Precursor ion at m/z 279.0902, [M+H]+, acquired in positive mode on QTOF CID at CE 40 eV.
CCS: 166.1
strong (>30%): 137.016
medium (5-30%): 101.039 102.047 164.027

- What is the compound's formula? C14H15ClN2O2
- Structure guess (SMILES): Clc1cccc(-c2nc(CN3CCOCC3)co2)c1
